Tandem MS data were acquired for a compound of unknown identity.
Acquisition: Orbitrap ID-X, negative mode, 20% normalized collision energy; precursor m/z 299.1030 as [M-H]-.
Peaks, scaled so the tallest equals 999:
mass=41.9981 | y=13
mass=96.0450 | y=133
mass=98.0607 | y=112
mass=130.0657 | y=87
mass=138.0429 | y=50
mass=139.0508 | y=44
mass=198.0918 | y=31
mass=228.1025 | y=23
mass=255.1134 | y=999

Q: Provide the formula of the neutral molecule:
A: C16H16N2O4
Q: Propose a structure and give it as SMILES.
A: Cc1noc(C)c1C(=O)NC1(C(=O)O)CCc2ccccc21
